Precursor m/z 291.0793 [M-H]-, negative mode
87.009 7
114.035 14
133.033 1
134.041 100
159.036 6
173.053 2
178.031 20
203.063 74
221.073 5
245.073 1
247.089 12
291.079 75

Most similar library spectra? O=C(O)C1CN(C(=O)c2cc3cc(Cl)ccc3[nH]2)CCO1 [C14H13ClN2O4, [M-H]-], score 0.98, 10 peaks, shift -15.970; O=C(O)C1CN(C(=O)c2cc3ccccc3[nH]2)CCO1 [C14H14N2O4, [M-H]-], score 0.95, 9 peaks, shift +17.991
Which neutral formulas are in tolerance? C14H13FN2O4 (+2.2 ppm), C12H15F3N2OS (+2.9 ppm), C11H17FN2O4S (-9.3 ppm); 47 CHNOPSFCl formulas within 10 ppm
Predicted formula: C14H13FN2O4
Assigned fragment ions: 203.063 C11H8FN2O-, 134.041 C8H5FN-, 114.035 C8H4N-
Compound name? 4-(4-fluoro-1H-indole-2-carbonyl)morpholine-2-carboxylic acid
SMILES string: O=C(O)C1CN(C(=O)c2cc3c(F)cccc3[nH]2)CCO1
Which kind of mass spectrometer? Bruker timsTOF Pro 2
CE: 20/40/60 eV combined
Collision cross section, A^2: 162.7
